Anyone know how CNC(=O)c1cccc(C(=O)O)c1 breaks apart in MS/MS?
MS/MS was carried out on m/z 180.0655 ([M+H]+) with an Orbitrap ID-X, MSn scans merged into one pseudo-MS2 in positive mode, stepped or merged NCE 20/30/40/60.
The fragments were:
51.0229[3]
58.0284[30]
65.0384[96]
75.0228[11]
77.0384[3]
79.0540[10]
93.0333[4]
95.0489[5]
105.0333[3]
111.0438[3]
121.0282[26]
123.0438[5]
139.0388[14]
149.0232[100]
162.0548[3]
180.0655[45]
